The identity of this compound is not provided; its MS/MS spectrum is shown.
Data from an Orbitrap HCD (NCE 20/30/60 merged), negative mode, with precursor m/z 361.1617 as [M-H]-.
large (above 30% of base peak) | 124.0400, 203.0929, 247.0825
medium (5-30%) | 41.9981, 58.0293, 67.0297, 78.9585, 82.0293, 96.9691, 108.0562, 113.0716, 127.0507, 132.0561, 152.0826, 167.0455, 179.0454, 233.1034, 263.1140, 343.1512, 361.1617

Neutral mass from [M-H]-: 361.1617 + 1.0073 = 362.1690 Da.
Candidates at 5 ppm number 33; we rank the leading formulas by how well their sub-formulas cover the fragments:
C16H22N6O4 -3.5 ppm, 95%
C10H23N10O3P -0.7 ppm, 94%
C14H24F2N6OS -2.9 ppm, 83%
C16H30N2O3S2 -2.2 ppm, 81%
C14H21F3N6O2 +3.2 ppm, 63%
Equal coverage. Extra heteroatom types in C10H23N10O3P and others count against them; C16H22N6O4 stands (-3.5 ppm, RDBE 9).
Interpretation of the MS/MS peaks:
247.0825 C11H11N4O3-, loss of C5H10N2O
203.0929 C10H11N4O-, loss of C6H10N2O3
167.0455 C7H7N2O3-, loss of C9H14N4O
132.0561 C7H6N3-, loss of C9H15N3O4
124.0400 C6H6NO2-, loss of C10H15N5O2
The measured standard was protirelin (C16H22N6O4), SMILES C(=O)(C(Cc1cnc[nH]1)NC(=O)C1CCC(=O)N1)N1CCCC1C(N)=O.
Which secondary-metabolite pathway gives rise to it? Amino acids and Peptides > Small peptides > Tripeptides
Commonly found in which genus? Homo
